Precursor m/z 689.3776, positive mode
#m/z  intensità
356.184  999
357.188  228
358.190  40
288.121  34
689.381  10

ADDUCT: [2M+Na]+
NEUTRAL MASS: 333.1940
FORMULA: C19H27NO4
FRAGMENTS: 356.184 C19H27NNaO4+; 288.121 C14H19NNaO4+
GROUPS: amide, alcohol, methoxy, benzene ring
SMILES: COc1ccc(CNC(=O)C2CC(C)(O)C2)c(OC2CCCC2)c1
INSTRUMENT: Bruker timsTOF Pro 2
COLLISION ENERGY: 20/40/60 eV combined
CCS: 263.6
